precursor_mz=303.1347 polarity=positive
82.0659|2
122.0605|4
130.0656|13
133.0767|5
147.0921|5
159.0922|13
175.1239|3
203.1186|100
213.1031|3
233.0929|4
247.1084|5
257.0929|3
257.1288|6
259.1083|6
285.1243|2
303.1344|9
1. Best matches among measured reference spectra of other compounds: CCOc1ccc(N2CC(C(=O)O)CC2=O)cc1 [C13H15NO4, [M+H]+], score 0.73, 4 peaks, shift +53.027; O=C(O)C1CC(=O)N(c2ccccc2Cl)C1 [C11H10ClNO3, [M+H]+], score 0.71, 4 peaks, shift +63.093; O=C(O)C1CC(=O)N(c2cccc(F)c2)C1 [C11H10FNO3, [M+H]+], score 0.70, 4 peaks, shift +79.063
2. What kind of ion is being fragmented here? [M+H]+
3. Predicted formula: C16H18N2O4
4. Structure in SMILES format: O=C(O)C1CC(=O)N(c2cccc(N3CCCCC3=O)c2)C1
5. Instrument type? Bruker timsTOF Pro 2
6. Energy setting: 40 eV
7. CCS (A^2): 172.4
